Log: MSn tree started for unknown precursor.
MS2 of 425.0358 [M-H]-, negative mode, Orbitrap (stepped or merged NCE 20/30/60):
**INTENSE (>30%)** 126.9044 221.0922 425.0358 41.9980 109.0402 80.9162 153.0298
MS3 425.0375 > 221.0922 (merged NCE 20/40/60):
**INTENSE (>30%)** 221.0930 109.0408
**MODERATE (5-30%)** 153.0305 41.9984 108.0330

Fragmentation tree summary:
C17H18IN2O3- -(C6H5I)-> C11H13N2O3-
Formula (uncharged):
C17H19IN2O3
Structure, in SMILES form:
CC1=C(C(=O)OC2CCCC2)C(c2cccc(I)c2)NC(=O)N1
